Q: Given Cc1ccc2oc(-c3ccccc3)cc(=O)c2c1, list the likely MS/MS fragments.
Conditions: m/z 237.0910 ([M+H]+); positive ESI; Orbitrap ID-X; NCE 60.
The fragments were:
- +++ (above 30% of base peak): 91.0541; 237.0917 [C16H13O2+]; 129.0335 [C9H5O+]; 135.0440; 103.0541 [C8H7+]
- ++ (5-30%): 79.0541 [C6H7+]; 107.0490; 65.0384; 166.0779; 178.0781 [C14H10+]; 109.0647
